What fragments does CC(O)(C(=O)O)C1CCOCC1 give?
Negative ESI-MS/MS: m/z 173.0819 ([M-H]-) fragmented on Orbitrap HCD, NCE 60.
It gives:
mz         Relative
=====================
41.003     39
55.018     2
59.013     56
69.034     4
83.050     5
97.065     100
125.060    2
127.076    19
